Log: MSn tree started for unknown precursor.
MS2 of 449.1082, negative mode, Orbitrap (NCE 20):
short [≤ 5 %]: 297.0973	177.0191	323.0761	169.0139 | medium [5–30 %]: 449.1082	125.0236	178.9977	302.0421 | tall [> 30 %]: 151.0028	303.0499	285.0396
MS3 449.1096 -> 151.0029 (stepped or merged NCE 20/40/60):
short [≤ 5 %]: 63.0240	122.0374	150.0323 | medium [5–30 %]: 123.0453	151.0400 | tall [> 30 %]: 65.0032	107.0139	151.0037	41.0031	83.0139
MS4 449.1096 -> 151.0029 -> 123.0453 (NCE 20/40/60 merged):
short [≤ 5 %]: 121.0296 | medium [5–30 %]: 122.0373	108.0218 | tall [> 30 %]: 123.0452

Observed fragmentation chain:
C21H21O11- -(C14H18O7)-> C7H3O4-
Q: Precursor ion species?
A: [M-H]-
Q: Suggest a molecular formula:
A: C21H22O11
Q: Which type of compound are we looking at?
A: Flavonoids / Flavonoid glycosides
Q: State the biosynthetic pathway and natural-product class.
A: Shikimates and Phenylpropanoids; Flavonoids; Dihydroflavonols
Q: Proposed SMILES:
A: CC1OC(OC2C(=O)c3c(O)cc(O)cc3OC2c2ccc(O)c(O)c2)C(O)C(O)C1O
